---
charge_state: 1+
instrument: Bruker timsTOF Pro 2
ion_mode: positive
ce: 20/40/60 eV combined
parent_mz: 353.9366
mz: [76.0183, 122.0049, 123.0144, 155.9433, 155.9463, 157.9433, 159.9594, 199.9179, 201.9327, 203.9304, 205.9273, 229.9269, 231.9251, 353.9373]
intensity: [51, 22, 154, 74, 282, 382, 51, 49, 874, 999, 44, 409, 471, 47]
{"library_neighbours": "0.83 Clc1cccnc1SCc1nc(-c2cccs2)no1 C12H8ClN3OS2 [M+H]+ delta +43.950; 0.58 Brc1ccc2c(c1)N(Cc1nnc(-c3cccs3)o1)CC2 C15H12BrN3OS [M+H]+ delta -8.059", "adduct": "[M+H]+", "neutral_mass": "352.9292", "formula": "C12H8BrN3OS2", "name": "5-bromo-2-({[3-(thiophen-2-yl)-1,2,4-oxadiazol-5-yl]methyl}sulfanyl)pyridine", "smiles": "Brc1ccc(SCc2nc(-c3cccs3)no2)nc1"}
